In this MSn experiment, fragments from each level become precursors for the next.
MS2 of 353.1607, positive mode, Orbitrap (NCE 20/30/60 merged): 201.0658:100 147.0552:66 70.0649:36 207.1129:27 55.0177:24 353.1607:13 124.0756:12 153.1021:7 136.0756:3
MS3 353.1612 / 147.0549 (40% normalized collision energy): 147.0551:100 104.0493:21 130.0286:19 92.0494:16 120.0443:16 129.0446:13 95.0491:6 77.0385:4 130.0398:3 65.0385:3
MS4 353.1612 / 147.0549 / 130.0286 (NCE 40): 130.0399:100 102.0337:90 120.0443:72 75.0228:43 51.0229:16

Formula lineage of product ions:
C19H21N4O3+, minus C11H14N2O2 gives C8H7N2O+, minus H3N gives C8H4NO+
Adduct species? [M+H]+. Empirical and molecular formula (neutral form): C19H20N4O3. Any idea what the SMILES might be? Cc1cc(C2CCCN2C(=O)CCn2cnc3ccccc3c2=O)no1. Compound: 3-{3-[2-(5-methyl-1,2-oxazol-3-yl)pyrrolidin-1-yl]-3-oxopropyl}-3,4-dihydroquinazolin-4-one.
